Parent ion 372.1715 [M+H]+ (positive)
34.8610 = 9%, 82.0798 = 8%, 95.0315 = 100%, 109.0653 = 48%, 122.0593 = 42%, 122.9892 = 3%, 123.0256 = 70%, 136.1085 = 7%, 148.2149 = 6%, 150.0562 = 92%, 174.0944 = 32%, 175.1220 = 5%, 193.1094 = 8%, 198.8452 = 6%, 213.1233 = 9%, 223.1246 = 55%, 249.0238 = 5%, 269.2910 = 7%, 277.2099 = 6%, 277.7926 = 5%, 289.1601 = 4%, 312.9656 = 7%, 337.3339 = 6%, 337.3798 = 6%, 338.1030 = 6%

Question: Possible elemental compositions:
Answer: C20H22FN3O3 (-0.8 ppm), C14H23FN7O2P (+2.0 ppm), C21H26NO3P (-2.2 ppm), C14H27ClFN3O5 (+5.1 ppm); 71 CHNOPSFCl formulas within 10 ppm
Question: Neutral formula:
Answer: C20H22FN3O3
Question: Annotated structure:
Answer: c1[nH]c(=O)c(C(=O)N2CCCN(C(=O)c3ccccc3F)CC2)cc1CC
Question: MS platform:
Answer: Bruker timsTOF Pro 2
Question: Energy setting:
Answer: 20/40/60 eV combined
Question: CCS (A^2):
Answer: 264.9
